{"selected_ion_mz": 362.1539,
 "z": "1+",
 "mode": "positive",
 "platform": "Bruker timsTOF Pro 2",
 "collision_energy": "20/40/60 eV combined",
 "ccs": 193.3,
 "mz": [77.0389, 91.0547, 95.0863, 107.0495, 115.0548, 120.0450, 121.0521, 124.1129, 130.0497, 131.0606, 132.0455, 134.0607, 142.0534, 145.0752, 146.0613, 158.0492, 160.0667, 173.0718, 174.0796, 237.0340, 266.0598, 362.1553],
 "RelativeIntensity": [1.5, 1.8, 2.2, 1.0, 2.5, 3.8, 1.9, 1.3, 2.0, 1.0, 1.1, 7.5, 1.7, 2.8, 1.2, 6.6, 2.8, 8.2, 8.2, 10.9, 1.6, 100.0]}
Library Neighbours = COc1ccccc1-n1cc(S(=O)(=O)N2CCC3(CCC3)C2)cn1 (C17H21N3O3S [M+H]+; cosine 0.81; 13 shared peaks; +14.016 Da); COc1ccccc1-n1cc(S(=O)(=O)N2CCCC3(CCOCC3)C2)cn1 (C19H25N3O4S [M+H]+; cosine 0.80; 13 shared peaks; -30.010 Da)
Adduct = [M+H]+
Formula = C18H23N3O3S
Fragments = 174.0796 C10H10N2O+; 173.0718 C10H9N2O+
Rdbe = 9
Smiles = COc1ccccc1-n1cc(S(=O)(=O)N2CC3(CCCCC3)C2)cn1
